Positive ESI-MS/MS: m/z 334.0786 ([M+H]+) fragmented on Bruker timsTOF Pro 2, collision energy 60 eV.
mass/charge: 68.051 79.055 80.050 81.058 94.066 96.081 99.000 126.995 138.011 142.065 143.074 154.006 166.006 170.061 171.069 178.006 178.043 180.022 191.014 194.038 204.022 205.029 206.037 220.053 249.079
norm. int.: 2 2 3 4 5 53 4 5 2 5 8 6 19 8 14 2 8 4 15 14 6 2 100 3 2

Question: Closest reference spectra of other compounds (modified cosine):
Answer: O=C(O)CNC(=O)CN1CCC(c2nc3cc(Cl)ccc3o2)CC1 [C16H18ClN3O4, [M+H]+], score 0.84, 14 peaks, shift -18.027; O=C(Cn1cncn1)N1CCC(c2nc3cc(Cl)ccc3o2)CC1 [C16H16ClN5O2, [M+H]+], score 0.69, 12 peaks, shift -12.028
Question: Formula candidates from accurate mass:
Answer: C13H14ClF6N (-1.7 ppm), C16H16ClN3OS (+3.2 ppm), C8H12ClF4N7O (-4.4 ppm), C12H12N7O3P (-7.8 ppm); 82 CHNOPSFCl formulas within 10 ppm
Question: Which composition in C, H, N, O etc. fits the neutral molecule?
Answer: C16H16ClN3OS
Question: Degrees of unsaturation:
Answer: 10
Question: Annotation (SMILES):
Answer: Clc1ccc2oc(C3CCN(Cc4nccs4)CC3)nc2c1
